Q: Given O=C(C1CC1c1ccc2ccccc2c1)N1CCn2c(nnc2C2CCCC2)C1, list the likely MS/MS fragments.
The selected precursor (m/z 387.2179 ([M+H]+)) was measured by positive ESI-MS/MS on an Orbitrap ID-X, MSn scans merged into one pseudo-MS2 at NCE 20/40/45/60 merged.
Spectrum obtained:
387.218:6 (C24H27N4O+),195.081:37 (C14H11O+),193.145:34 (C10H17N4+),177.070:38 (C14H9+),176.062:32 (C14H8+),169.065:9,
168.113:19,167.086:100 (C13H11+),166.078:9 (C13H10+),165.070:35 (C13H9+),152.062:43 (C12H8+),151.054:6 (C12H7+),
150.046:10 (C12H6+),128.062:5 (C10H8+),96.081:11 (C6H10N+),69.070:10 (C5H9+)
